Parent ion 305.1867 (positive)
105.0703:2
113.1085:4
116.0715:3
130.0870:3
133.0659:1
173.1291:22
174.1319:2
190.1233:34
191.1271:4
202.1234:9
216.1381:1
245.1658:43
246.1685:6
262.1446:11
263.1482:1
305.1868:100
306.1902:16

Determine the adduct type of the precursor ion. [M+H]+
What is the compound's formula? C17H24N2O3
Assigned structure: O=C(O)CCN1CCCN(C(=O)CCc2ccccc2)CC1
Instrument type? Bruker timsTOF Pro 2
Energy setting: 20 eV
CCS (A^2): 168.1
